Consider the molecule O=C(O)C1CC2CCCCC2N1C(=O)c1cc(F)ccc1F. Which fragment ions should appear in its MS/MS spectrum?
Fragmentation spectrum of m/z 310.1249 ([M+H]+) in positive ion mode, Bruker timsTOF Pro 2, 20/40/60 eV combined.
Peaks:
mz,intensity
79.0547,25
81.0699,23
91.0551,25
107.0863,70
113.0204,316
135.0811,53
141.0152,999
158.0414,95
264.1203,738
310.1258,143
Ion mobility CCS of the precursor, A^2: 163.5
